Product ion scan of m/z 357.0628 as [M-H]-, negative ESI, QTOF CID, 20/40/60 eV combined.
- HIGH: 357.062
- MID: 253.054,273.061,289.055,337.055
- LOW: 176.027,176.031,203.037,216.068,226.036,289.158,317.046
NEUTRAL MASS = 358.0696
PRECURSOR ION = C16H13ClF3N2O2-
FRAGMENTS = 337.055 C16H12ClF2N2O2-; 289.055 C15H11ClFN2O-; 273.061 C15H11ClFN2-; 253.054 C15H10ClN2-; 176.027 C10H7ClN-
NEUTRAL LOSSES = FH (hydrogen fluoride) to 337.055
FORMULA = C16H14ClF3N2O2
RDBE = 9
GROUPS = carboxylic acid, tertiary amine, benzene ring, pyridine, pyrrolidine, trifluoromethyl, aryl chloride
SMILES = O=C(O)C1CN(Cc2ccc(Cl)c3cccnc23)CC1C(F)(F)F
NAME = (3S,4S)-1-[(5-chloroquinolin-8-yl)methyl]-4-(trifluoromethyl)pyrrolidine-3-carboxylic acid
